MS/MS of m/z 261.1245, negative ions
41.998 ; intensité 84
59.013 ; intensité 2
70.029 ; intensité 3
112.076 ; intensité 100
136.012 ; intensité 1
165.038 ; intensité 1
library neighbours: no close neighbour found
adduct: [M-H]-
neutral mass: 262.1317
candidate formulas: C14H18N2O3 (+0.1 ppm), C12H20F2N2S (+1.0 ppm), C7H18N8OS (-2.5 ppm), C9H19ClN6O (+3.4 ppm), C11H19FN2O4 (-4.2 ppm); 6 CHNOPSFCl formulas within 5 ppm
formula: C14H18N2O3
groups: carboxylic acid; amide; pyridine
smiles: O=C(O)CC(NC(=O)C1CCCC1)c1ccccn1
instrument: Orbitrap ID-X
collision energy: NCE 60
